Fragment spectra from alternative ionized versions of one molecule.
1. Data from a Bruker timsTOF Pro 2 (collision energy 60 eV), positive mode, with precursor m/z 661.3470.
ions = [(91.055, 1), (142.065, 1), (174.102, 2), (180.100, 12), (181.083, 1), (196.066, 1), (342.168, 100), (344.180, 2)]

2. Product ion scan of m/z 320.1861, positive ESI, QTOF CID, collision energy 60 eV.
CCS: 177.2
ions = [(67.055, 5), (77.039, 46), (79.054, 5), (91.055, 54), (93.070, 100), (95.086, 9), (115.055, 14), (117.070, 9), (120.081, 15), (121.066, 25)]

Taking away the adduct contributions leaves 319.1789 from 661.3470 as [2M+Na]+, 319.1788 from 320.1861 as [M+H]+.
Q: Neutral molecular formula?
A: C18H25NO4
Q: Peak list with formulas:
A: from the [2M+Na]+ precursor, 342.168 C18H25NNaO4+, 180.100 C8H15NNaO2+
Q: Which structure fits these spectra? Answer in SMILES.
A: C(CC(=O)O)(NC(=O)CCC1CCOCC1)c1ccccc1C
